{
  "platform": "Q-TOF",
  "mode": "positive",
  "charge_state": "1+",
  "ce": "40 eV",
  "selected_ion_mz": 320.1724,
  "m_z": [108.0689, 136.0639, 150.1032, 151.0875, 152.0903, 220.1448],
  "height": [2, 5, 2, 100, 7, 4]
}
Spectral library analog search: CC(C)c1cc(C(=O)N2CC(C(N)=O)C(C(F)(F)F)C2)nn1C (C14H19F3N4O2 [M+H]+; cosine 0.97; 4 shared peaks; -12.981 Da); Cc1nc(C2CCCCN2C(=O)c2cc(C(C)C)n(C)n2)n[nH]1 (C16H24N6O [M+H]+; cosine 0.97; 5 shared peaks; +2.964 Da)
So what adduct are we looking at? [M+H]+
Neutral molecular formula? C15H21N5O3
What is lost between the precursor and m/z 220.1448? C3H4N2O2
Canonical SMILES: CC(C)c1cc(C(=O)NC2COCC2Oc2cn[nH]c2)nn1C
